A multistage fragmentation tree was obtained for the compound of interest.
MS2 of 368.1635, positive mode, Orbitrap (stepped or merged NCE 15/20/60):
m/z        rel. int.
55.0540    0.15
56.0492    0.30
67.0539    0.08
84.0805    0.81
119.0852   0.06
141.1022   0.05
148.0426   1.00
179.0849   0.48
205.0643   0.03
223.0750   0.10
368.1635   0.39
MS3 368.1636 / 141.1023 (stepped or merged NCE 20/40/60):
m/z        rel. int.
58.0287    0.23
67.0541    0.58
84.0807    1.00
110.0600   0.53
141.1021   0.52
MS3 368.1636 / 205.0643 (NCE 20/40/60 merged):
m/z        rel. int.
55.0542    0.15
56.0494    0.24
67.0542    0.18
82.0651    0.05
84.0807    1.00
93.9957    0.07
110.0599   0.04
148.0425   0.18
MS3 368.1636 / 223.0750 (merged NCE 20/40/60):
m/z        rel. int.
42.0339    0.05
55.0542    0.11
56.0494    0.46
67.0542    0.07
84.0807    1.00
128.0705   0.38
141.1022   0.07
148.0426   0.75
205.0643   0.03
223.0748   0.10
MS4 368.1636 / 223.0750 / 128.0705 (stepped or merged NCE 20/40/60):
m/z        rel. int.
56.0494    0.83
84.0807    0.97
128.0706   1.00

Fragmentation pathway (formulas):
C17H26N3O4S+, minus C10H13NO3S gives C7H13N2O+
C17H26N3O4S+, minus C10H13NO gives C7H13N2O3S+
ADDUCT	[M+H]+
FORMULA	C17H25N3O4S
SMILES	CNS(=O)(=O)C1CCN(C(=O)NC2COc3c(C)cccc3C2)CC1
